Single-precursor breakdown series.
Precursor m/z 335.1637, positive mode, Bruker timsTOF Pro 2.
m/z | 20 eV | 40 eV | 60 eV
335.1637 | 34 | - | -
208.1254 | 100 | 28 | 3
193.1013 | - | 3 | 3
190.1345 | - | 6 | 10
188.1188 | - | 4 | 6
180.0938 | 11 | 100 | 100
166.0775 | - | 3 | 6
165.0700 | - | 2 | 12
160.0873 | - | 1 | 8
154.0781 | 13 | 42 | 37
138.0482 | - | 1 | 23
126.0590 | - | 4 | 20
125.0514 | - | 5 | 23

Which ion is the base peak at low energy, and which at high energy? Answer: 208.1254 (C11H15FN3+) and 180.0938 (C9H11FN3+), respectively.
{"adduct": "[M+H]+", "fragments": "208.1254 C11H15FN3+; 180.0938 C9H11FN3+; 154.0781 C7H9FN3+; 138.0482 C6H5FN3+; 126.0590 C6H7FN2+; 125.0514 C6H6FN2+", "formula": "C15H19FN6O2", "smiles": "CCc1ncnc(N2CCCC(n3cc(C(=O)OC)nn3)C2)c1F"}
